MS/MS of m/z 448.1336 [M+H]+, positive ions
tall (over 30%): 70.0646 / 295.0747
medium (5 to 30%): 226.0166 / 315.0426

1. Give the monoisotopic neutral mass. 447.1264
2. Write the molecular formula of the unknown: C21H22FN3O5S
3. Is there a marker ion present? 70.0646 = pyrrolinium (proline/pyrrolidine immonium)
4. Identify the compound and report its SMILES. Cc1ccc(NC(=O)C2CCCN2S(=O)(=O)c2cc3c(cc2C)NC(=O)CO3)cc1F
5. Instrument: Orbitrap ID-X
6. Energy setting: 20% (normalized)
